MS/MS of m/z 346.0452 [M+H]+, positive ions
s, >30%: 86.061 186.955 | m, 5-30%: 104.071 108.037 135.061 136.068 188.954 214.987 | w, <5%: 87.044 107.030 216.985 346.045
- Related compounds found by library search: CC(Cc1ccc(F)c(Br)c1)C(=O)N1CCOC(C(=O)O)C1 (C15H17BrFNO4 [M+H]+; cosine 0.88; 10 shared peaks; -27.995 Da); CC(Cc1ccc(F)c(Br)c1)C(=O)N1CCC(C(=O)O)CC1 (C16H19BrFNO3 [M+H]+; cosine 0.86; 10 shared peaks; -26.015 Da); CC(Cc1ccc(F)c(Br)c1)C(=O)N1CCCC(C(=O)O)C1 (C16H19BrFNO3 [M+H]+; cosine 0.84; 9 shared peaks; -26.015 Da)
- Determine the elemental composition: C14H17BrFNO3
- What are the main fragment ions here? 214.987 C9H9BrF+; 186.955 C7H5BrF+; 86.061 C4H8NO+
- What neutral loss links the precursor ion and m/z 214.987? C5H9NO3
- Identity: 4-{2-[(3-bromo-4-fluorophenyl)methyl]propanamido}butanoic acid
- Give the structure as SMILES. C(CNC(=O)C(C)Cc1ccc(F)c(Br)c1)CC(=O)O
- Instrument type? Bruker timsTOF Pro 2
- Collision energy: stepped 20/40/60 eV
- CCS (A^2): 165.8
